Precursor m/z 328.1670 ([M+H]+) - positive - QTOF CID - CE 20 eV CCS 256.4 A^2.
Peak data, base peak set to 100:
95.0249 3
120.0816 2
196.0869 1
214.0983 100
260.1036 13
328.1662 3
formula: C18H21N3O3
precursor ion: C18H22N3O3+
smiles: CC(C(=O)O)c1cccc(NC(=O)c2ccnn2C2CCCC2)c1
name: 2-[3-(1-cyclopentyl-1H-pyrazole-5-amido)phenyl]propanoic acid
